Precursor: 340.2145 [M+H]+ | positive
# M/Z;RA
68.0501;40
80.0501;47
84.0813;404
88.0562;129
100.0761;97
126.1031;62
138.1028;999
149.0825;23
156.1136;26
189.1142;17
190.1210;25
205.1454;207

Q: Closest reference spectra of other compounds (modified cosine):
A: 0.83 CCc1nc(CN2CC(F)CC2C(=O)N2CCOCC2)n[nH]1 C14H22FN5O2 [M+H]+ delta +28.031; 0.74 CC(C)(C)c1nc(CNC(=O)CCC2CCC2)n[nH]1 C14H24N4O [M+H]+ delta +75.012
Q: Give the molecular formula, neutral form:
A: C16H26FN5O2
Q: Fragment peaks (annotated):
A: 138.1028 C7H12N3+, 126.1031 C6H12N3+, 100.0761 C5H10NO+, 88.0562 C4H7FN+, 84.0813 C5H10N+, 68.0501 C4H6N+
Q: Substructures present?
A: amide, tertiary amine, morpholine, pyrrolidine
Q: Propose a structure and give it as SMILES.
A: CC(C)(C)c1nc(CN2CC(F)CC2C(=O)N2CCOCC2)n[nH]1
Q: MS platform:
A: Bruker timsTOF Pro 2
Q: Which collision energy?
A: 60 eV
Q: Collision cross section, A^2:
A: 182.2
